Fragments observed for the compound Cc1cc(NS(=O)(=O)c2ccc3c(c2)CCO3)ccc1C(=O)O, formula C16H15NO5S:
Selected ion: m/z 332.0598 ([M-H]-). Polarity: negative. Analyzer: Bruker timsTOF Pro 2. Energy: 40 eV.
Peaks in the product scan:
[105.058, 17]
[106.065, 30] <C7H8N->
[119.050, 6] <C8H7O->
[223.100, 7]
[224.108, 10]
[288.070, 100] <C15H14NO3S->
[332.059, 4] <C16H14NO5S->
Collision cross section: 178.2
